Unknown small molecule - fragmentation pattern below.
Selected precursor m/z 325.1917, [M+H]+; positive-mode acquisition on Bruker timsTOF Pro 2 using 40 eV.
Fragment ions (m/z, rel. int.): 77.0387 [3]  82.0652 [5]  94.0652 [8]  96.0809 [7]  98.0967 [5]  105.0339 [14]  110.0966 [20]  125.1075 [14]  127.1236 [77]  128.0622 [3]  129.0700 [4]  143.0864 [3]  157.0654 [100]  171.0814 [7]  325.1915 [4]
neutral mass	324.1838
fragments	157.0654 C11H9O+, 127.1236 C7H15N2+, 110.0966 C7H12N+
formula	C20H24N2O2
rdbe	10
groups	amide; secondary amine; benzene ring; piperidine; pyrrolidine; furan
smiles	O=C(CCc1ccc(-c2ccccc2)o1)N1CCC2CNCC2C1
name	1-{octahydro-1H-pyrrolo[3,4-c]pyridin-5-yl}-3-(5-phenylfuran-2-yl)propan-1-one
